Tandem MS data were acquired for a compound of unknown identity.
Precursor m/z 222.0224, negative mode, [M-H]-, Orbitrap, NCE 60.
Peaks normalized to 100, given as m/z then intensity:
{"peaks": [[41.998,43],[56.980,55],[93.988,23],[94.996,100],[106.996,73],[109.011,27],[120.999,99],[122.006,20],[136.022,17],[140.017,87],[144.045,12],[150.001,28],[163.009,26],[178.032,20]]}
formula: C10H9NO3S
smiles: O=C1CCSc2ccc(C(=O)O)cc2N1
